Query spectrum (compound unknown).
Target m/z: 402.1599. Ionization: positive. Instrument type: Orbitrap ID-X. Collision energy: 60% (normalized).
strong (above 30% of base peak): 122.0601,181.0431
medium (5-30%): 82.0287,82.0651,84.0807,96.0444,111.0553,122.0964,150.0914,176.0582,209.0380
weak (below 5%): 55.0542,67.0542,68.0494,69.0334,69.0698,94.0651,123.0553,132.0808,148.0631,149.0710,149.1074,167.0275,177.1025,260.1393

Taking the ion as [M+H]+, the neutral mass is 402.1599 - 1.0073 = 401.1526 Da.
Exam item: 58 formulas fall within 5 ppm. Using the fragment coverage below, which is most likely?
C19H23N5O3S +1.2 ppm, 100%
C16H24FN5O4S -1.7 ppm, 100%
C18H25ClFN3O4 +2.1 ppm, 100%
C17H28N3O4PS -3.0 ppm, 100%
C14H24ClN9OS +3.3 ppm, 100%
Tied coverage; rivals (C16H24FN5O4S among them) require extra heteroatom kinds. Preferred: C19H23N5O3S, +1.2 ppm, RDBE 11.
Product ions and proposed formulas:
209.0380 C9H9N2O2S+, loss of C10H15N3O
181.0431 C8H9N2OS+, loss of C11H15N3O2
150.0914 C9H12NO+, loss of C10H12N4O2S
122.0964 C8H12N+, loss of C11H12N4O3S
122.0601 C7H8NO+, loss of C12H16N4O2S
Verdict: Cc1ccc(OCC2CCN(C(=O)CC3CSc4ncc(C)c(=O)n43)C2)nn1 (formula C19H23N5O3S).
